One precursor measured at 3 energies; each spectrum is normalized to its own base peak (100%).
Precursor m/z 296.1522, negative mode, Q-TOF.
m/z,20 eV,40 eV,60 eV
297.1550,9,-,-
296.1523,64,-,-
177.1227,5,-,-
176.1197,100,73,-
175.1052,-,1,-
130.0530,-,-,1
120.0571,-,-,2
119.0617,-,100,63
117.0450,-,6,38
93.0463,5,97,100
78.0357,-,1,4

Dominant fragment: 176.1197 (C10H14N3-) at low energy, 93.0463 (C5H5N2-) at high energy.
Adduct:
[M-H]-
Which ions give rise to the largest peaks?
176.1197 C10H14N3-; 119.0617 C7H7N2-; 117.0450 C7H5N2-; 93.0463 C5H5N2-
What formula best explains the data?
C16H19N5O
Structural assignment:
O=C(Nc1ccncc1)N1CCC(Nc2cccnc2)CC1
